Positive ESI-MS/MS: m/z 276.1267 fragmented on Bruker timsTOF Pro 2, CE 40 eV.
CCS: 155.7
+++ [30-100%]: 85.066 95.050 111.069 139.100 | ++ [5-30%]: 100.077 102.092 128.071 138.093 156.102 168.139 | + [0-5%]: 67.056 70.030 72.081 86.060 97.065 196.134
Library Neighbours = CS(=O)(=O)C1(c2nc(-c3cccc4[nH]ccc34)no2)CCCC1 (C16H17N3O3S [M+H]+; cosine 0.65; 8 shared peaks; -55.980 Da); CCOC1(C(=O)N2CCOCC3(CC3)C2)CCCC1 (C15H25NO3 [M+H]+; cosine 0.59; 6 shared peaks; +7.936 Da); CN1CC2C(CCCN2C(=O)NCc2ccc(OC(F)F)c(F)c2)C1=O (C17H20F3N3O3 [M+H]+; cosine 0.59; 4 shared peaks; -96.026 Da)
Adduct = [M+H]+
Formula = C12H21NO4S
Diagnostic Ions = 100.077 = methylene-morpholinium
Smiles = CC1COCCN1C(=O)C1(S(C)(=O)=O)CCCC1
